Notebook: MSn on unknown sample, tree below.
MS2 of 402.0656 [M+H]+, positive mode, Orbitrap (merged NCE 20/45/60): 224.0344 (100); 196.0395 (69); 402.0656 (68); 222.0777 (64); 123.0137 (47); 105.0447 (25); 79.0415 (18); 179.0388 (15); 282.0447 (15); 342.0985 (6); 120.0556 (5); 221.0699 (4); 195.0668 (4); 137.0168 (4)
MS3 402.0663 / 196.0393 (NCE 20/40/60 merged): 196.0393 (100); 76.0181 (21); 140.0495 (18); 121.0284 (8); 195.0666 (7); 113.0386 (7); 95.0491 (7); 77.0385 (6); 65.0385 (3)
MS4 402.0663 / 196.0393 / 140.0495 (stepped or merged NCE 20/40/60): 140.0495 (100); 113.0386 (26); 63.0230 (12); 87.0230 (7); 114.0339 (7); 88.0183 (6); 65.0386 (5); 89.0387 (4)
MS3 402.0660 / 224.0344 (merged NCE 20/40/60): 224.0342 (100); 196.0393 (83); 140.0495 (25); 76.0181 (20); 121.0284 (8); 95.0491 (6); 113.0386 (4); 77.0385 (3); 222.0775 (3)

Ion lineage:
C20H12N5O3S+, minus C8H6N4OS gives C12H6NO2+, minus C2O2 gives C10H6N+
C20H12N5O3S+, minus C7H6N4S gives C13H6NO3+
Question: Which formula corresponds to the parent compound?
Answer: C20H11N5O3S
Question: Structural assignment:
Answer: N12N=C(c3ccncc3)SC1=NC(=O)C(=Cc1coc3ccccc3c1=O)C2=N
